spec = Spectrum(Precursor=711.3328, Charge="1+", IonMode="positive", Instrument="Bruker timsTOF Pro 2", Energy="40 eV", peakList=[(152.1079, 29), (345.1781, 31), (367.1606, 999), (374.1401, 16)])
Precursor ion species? [2M+Na]+
What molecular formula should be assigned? C17H23F3N2O2
What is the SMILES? O=C(NC(CO)Cc1ccccc1)NC1CCCC(C(F)(F)F)C1
